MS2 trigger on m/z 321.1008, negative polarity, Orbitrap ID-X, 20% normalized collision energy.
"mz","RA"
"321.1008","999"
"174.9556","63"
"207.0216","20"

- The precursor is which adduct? [M-H]-
- Formula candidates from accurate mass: C14H15FN4O4 (+1.1 ppm), C16H19ClN2O3 (-1.1 ppm), C10H20F2O9 (+1.7 ppm), C11H16F2N4O5 (-2.5 ppm); 29 CHNOPSFCl formulas within 5 ppm
- Formula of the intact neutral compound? C16H19ClN2O3
- Precursor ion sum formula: C16H18ClN2O3-
- Canonical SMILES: CC(=O)C1=C(O)C(=O)N(CCN(C)C)C1c1ccc(Cl)cc1
